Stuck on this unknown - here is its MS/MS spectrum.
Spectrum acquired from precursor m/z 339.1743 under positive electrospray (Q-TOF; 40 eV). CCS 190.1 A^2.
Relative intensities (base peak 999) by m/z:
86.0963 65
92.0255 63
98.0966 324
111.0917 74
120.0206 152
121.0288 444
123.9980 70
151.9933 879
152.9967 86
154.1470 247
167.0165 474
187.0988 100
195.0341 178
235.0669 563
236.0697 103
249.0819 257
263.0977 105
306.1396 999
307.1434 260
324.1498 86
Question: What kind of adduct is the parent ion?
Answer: [M+H]+
Question: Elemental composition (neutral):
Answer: C17H26N2O3S
Question: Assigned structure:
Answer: C(N1CCN(C(=O)c2ccc(S(C)=O)cc2)C(C)C1)C(C)(C)O
